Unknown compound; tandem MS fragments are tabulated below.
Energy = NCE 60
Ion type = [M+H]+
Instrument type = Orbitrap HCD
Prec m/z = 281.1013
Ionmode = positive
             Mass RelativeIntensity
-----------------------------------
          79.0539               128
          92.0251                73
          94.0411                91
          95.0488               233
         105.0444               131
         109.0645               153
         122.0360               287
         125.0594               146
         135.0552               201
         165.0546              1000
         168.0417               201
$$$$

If [M+H]+ is correct, the neutral compound is 281.1013 - 1.0073 = 280.0940 Da.
Filtering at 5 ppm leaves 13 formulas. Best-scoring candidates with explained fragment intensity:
C8H17N4O5P +1.3 ppm, 87%
C12H18F2O3S -1.6 ppm, 42%
C14H16O6 -2.4 ppm, 87%
C15H17FO2S +2.5 ppm, 42%
Result: C14H16O6 (-2.4 ppm, RDBE 7). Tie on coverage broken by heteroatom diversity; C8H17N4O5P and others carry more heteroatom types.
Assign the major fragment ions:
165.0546 C9H9O3+, loss of C5H8O3
125.0594 C7H9O2+, loss of C7H8O4
122.0360 C7H6O2+, loss of C7H11O4
109.0645 C7H9O+, loss of C7H8O5
95.0488 C6H7O+, loss of C8H10O5
94.0411 C6H6O+, loss of C8H11O5
92.0251 C6H4O+, loss of C8H13O5
79.0539 C6H7+, loss of C8H10O6
Explained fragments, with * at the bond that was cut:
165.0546 *C(=O)c1cc(OC)ccc1OC
Output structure CCOC(=O)C(=O)CC(=O)c1cc(OC)ccc1OC, formula C14H16O6.
